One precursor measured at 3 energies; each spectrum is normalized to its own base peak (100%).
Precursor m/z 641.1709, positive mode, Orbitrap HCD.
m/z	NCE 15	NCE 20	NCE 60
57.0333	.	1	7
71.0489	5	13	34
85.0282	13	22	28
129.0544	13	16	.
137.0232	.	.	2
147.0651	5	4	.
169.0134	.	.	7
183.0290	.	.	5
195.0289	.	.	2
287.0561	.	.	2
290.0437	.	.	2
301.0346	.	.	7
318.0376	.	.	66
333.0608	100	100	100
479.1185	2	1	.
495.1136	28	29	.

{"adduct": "[M+H]+", "fragments": "495.1136 C22H23O13+; 333.0608 C16H13O8+; 129.0544 C6H9O3+; 85.0282 C4H5O2+; 71.0489 C4H7O+", "formula": "C28H32O17", "smiles": "COc1cc(O)c2c(=O)c(OC3OC(C)C(O)C(O)C3O)c(-c3ccc(O)c(O)c3)oc2c1OC1OC(CO)C(O)C(O)C1O"}
